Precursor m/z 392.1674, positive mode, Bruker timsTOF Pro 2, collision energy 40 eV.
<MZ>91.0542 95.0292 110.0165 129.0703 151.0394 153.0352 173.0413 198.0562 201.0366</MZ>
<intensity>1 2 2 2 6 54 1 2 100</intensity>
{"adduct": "[M+H]+", "formula": "C21H23F2NO4", "groups": "amide, methoxy, benzene ring", "smiles": "COc1ccc(C(=O)NCC2(c3ccccc3)CCOCC2)c(OC(F)F)c1", "name": "2-(difluoromethoxy)-4-methoxy-N-[(4-phenyloxan-4-yl)methyl]benzamide"}
